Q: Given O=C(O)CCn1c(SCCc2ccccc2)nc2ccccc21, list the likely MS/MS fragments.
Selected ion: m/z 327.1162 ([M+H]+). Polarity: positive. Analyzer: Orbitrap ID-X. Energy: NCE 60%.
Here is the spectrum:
# big peaks
105.0696 [C8H9+]
# mid-size peaks
79.0539 [C6H7+]; 103.0539 [C8H7+]; 151.0323 [C7H7N2S+]
# small peaks
95.0488
